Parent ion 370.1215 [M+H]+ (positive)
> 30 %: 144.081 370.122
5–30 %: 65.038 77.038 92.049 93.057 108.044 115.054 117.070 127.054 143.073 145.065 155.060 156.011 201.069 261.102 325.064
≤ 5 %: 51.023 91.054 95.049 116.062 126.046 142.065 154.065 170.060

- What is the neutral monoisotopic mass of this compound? 369.1147
- Molecular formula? C19H19N3O3S
- Structure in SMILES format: CCNS(=O)(=O)c1ccc(NC(=O)Nc2cccc3ccccc23)cc1
- Which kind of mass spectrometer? Orbitrap ID-X, MSn scans merged into one pseudo-MS2
- Which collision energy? NCE 20/30/40/60 merged
